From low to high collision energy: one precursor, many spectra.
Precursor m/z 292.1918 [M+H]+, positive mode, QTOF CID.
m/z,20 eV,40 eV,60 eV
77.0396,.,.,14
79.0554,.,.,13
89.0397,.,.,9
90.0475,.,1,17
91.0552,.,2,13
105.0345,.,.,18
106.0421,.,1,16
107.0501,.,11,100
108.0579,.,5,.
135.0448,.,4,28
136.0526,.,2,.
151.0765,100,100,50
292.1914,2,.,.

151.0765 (C9H11O2+) is most intense at low collision energy but is overtaken by 107.0501 (C7H7O+) at high collision energy.
Which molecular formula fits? C17H25NO3. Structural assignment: COc1ccc(CN2CCOC3(CCCC3)C2)cc1OC. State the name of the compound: 9-[(3,4-dimethoxyphenyl)methyl]-6-oxa-9-azaspiro[4.5]decane.
